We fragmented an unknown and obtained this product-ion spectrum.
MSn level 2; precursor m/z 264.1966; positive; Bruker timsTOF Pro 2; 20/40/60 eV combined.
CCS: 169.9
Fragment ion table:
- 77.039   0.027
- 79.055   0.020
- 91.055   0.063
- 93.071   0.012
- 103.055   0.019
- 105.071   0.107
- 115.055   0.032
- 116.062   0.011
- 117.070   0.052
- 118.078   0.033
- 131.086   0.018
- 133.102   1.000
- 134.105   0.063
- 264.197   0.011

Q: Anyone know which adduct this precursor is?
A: [M+H]+
Q: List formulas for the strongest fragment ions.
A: 133.102 C10H13+; 105.071 C8H9+; 91.055 C7H7+
Q: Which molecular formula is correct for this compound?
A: C16H25NO2
Q: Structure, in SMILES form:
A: Cc1cc(C)c(CNCC2(O)CCOCC2)cc1C
Q: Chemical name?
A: 4-({[(2,4,5-trimethylphenyl)methyl]amino}methyl)oxan-4-ol
